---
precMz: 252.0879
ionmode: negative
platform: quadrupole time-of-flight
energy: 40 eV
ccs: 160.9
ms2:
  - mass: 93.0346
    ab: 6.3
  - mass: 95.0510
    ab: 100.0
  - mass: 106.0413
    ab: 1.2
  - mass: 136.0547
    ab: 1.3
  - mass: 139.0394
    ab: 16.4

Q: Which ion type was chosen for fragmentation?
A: [M-H]-
Q: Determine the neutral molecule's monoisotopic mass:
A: 253.0950
Q: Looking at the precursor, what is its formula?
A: C12H14NO5-
Q: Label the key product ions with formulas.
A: 95.0510 C6H7O-; 93.0346 C6H5O-
Q: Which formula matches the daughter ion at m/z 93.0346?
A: C6H5O-
Q: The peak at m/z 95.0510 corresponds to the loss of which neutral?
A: C6H7NO4
Q: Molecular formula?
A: C12H15NO5
Q: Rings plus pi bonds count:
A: 6
Q: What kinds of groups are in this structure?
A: carboxylic acid, amide, morpholine, furan
Q: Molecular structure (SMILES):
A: Cc1cc(C(=O)N2CCOCC2C(=O)O)c(C)o1
